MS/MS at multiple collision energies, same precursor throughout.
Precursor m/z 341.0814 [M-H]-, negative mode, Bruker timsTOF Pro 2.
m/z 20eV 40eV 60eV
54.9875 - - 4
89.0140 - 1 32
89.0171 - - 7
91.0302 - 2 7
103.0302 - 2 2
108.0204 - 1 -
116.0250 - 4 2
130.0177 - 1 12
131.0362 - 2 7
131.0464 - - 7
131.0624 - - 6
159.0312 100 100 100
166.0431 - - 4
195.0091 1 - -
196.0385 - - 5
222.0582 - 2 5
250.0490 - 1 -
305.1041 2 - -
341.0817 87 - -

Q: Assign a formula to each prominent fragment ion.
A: 159.0312 C7H3N4O-
Q: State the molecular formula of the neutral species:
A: C17H15ClN4O2
Q: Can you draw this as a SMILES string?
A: O=C(Nc1ccc2nncn2c1)c1c(Cl)cccc1OCC1CC1
